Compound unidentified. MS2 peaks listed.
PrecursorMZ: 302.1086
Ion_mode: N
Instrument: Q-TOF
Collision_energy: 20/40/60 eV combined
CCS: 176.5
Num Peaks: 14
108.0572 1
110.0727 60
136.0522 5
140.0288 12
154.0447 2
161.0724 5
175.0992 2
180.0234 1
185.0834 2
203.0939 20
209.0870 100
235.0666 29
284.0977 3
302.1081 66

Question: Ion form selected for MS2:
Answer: [M-H]-
Question: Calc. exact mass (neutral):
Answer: 303.1154
Question: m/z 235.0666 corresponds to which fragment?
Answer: C10H11N4OS-
Question: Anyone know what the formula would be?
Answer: C14H17N5OS
Question: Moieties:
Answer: amide, aniline nitrogen
Question: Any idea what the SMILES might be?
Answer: O=C(NC1(CNc2nc(C3CC3)ns2)CC1)c1ccc[nH]1
